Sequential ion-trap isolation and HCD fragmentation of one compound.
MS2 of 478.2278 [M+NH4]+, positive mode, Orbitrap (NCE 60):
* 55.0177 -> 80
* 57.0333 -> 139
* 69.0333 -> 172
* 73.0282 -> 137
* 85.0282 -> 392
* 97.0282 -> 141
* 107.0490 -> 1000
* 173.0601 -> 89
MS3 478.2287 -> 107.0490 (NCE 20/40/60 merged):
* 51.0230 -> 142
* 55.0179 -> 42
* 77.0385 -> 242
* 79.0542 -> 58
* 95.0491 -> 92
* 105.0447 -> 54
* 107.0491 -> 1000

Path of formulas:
C21H36NO11+ -(C14H29NO10)-> C7H7O+
{"formula": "C21H32O11", "class": "Fatty acyl glycosides", "smiles": "CC(CCc1ccc(O)cc1)OC1OC(COC2OC(CO)C(O)C2O)C(O)C(O)C1O", "name": "6''-Arabinosylrhododendrin", "reported_from": "Betula platyphylla, Betula pendula"}
